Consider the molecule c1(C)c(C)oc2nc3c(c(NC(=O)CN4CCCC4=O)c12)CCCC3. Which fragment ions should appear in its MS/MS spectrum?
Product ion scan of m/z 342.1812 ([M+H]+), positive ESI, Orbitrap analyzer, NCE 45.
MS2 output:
70.0648 5 C4H8N+
98.0597 46 C5H8NO+
126.0546 4 C6H8NO2+
217.1337 100 C13H17N2O+
218.1178 7
229.1340 2 C14H17N2O+
